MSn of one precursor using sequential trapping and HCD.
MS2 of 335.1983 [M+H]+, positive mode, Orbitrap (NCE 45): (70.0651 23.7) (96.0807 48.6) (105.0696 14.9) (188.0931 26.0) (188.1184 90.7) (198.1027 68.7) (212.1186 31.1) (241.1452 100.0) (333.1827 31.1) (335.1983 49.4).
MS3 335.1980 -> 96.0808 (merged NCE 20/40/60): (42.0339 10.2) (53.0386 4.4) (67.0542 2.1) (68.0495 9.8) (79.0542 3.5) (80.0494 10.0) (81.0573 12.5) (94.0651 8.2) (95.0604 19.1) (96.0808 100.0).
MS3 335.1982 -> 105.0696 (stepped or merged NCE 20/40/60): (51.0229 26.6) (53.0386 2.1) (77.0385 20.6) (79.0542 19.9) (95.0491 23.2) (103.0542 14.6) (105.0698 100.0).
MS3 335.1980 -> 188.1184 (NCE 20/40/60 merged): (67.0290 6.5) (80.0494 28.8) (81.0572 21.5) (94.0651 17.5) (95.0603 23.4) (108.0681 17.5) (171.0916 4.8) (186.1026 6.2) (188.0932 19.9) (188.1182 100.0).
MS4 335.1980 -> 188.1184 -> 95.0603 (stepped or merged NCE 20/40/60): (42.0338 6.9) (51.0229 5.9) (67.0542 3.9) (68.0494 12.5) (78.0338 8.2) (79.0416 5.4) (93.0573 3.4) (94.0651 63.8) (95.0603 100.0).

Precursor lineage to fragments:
C19H23N6+ -(C13H13N5)-> C6H10N+
C19H23N6+ -(C8H9N3)-> C11H14N3+ -(C6H7N)-> C5H7N2+
What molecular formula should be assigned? C19H22N6. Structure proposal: c1(-c2n[nH]c(C3CCN(Cc4nccc(C)n4)CC3)n2)ccccc1.
